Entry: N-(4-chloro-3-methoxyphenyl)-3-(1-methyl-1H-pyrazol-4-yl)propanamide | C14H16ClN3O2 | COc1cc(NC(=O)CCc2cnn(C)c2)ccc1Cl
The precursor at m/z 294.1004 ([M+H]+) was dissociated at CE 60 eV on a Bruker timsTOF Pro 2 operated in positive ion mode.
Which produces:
# Large (above 30% of base peak)
95.061 [C5H7N2+]
# Medium (5-30%)
94.066 [C6H8N+], 108.045 [C6H6NO+], 123.067, 109.077 [C6H9N2+], 122.061 [C7H8NO+]
# Small (below 5%)
94.076
CCS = 252.5
